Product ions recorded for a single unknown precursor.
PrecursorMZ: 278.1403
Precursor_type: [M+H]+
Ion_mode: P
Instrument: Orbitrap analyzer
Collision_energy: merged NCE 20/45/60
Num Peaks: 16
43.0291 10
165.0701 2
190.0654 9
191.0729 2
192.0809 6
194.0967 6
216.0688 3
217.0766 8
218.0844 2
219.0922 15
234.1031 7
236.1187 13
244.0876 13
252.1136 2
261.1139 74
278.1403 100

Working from [M+H]+: M = 278.1403 - 1.0073 = 277.1330 Da.
Against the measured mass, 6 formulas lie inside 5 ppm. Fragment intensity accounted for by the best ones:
C16H15N5 +1.0 ppm, 91%
C13H24FNS2 -1.4 ppm, 43%
C8H16F5N5 +1.6 ppm, 87%
C12H20FNO5 +1.7 ppm, 43%
C8H19N7O2S +3.4 ppm, 84%
Second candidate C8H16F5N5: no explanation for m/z 194.0967. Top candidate C16H15N5: C14H12N+.
The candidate C16H15N5 wins on explained fragment intensity; error +1.0 ppm, RDBE 12.
Explained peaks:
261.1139 C16H13N4+, loss of ammonia (H3N)
244.0876 C16H10N3+, loss of H6N2
236.1187 C15H14N3+, loss of CH2N2
219.0922 C15H11N2+, loss of CH5N3
43.0291 CH3N2+, loss of C15H13N3
Structure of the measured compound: dapi, C16H15N5, N=C(N)c1ccc(-c2cc3ccc(C(=N)N)cc3[nH]2)cc1.
Class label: Indoles
